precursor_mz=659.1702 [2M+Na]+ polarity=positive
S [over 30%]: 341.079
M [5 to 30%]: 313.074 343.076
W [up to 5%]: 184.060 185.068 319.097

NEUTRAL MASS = 318.0899
FORMULA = C13H14N6O2S
SMILES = Cc1nnc(CSc2nnnn2-c2cc(C)ccc2OC)o1
NAME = 1-(2-methoxy-5-methylphenyl)-5-{[(5-methyl-1,3,4-oxadiazol-2-yl)methyl]sulfanyl}-1H-1,2,3,4-tetrazole
INSTRUMENT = Bruker timsTOF Pro 2
COLLISION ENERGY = 20 eV
CCS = 246.5
